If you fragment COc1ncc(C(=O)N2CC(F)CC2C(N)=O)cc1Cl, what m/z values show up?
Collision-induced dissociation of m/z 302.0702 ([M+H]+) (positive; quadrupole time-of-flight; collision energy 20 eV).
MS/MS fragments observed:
large (over 30%) | 170.0011, 257.0480
medium (5 to 30%) | 285.0446, 171.0004
small (up to 5%) | 192.0556, 260.0438, 114.0083
CCS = 166.4
